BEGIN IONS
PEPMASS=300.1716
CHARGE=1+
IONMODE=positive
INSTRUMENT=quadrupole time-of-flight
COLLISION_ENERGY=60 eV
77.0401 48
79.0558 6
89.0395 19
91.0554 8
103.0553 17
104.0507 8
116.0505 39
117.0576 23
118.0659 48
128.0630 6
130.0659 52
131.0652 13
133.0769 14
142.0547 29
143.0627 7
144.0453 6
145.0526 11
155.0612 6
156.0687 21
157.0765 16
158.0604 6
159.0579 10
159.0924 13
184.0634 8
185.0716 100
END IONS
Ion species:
[M+H]+
Neutral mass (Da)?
299.1634
Precursor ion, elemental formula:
C17H22N3O2+
Annotated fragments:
185.0716 C11H9N2O+, 142.0547 C9H6N2+, 77.0401 C6H5+
Determine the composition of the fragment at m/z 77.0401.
C6H5+
What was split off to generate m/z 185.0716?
C6H13NO
Anything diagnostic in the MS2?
77.0401 = phenyl
State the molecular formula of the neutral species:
C17H21N3O2
Ring/double-bond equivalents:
9
Which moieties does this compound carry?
amide, alcohol, benzene ring, pyrazole
What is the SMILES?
Cc1c(C(=O)NC2(CO)CCCC2)cnn1-c1ccccc1
